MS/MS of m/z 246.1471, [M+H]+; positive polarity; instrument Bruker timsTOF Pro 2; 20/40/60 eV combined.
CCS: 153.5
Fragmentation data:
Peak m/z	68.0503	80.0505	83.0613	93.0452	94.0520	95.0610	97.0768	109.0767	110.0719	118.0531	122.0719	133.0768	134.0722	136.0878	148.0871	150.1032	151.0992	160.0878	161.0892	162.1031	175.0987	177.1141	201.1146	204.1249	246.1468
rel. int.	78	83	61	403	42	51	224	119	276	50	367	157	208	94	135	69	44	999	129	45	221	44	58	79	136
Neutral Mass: 245.1389
Precursor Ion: C11H16N7+
Fragments: 175.0987 C9H11N4+, 160.0878 C9H10N3+, 148.0871 C8H10N3+, 134.0722 C7H8N3+, 133.0768 C8H9N2+, 122.0719 C6H8N3+, 110.0719 C5H8N3+, 93.0452 C5H5N2+
Formula: C11H15N7
Rdbe: 8
Groups: primary amine, aniline nitrogen, pyrrolidine, pyrimidine
Smiles: Cc1cnc(N2CC(N)C(n3ccnn3)C2)nc1
